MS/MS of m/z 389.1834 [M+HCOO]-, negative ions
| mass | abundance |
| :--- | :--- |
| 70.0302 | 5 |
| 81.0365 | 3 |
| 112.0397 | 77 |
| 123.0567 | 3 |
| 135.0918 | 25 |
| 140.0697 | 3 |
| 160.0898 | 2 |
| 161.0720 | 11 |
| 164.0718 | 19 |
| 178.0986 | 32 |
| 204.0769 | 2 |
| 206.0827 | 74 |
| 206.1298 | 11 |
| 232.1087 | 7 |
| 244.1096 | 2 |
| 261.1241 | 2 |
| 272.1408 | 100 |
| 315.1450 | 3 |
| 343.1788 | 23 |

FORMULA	C18H24N4O3
PRECURSOR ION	C19H25N4O5-
SMILES	CCN1C(=O)CCC(C(=O)NCCc2ccco2)C1c1nccn1C
INSTRUMENT	Bruker timsTOF Pro 2
COLLISION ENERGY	40 eV
CCS	191.3
